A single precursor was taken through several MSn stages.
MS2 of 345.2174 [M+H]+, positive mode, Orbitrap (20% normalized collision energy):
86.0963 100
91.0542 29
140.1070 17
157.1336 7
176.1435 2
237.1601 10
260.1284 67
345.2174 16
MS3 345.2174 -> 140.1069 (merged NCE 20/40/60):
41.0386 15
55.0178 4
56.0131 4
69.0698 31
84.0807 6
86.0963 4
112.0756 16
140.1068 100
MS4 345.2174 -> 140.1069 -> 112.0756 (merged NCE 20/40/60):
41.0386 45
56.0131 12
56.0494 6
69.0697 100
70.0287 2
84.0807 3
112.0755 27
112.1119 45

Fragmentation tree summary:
C20H29N2O3+ -(C12H15NO2)-> C8H14NO+ -(C2H4)-> C6H10NO+
Formula	C20H28N2O3
Smiles	O=C(NCCC(=O)N1CCCCC1)C1CC(OCc2ccccc2)C1
